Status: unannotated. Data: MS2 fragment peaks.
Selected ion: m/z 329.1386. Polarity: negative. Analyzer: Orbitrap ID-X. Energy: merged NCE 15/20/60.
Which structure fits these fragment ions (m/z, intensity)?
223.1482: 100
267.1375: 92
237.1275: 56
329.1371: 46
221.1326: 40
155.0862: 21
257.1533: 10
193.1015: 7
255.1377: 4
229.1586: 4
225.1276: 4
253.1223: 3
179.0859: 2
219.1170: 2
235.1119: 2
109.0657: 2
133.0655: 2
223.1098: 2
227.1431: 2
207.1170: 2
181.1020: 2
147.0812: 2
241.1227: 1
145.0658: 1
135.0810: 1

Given [M-H]-, one obtains M = 329.1386 + 1.0073 = 330.1459 Da.
Within 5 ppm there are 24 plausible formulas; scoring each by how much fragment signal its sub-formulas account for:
C13H23N4O4P +0.6 ppm, 71%
C9H20F2N6O5 -1.4 ppm, 91%
C19H22O5 -2.6 ppm, 99%
C10H24FN4O5P -2.9 ppm, 99%
Coverage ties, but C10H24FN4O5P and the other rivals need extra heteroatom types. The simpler C19H22O5 is right (-2.6 ppm; RDBE 9).
With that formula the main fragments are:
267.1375 C18H19O2-, loss of CH2O3
257.1533 C17H21O2-, loss of C2O3
237.1275 C17H17O-, loss of C2H4O4
223.1482 C17H19-, loss of C2H2O5
221.1326 C17H17-, loss of C2H4O5
193.1015 C15H13-, loss of C4H8O5
155.0862 C12H11-, loss of C7H10O5
Structural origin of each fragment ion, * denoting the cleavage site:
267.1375 *C1C2C(=CC3OC(=O)C2(C)C3*)C2CCC3CC21CC3=C
Assigned: 13-Deoxy-Isogibberellic acid / C19H22O5 / C=C1CC23CC1CCC2C1=CC2OC(=O)C(C)(C2O)C1C3C(=O)O
Anyone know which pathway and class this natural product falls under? Terpenoids > Diterpenoids
Source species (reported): Spinacia oleracea
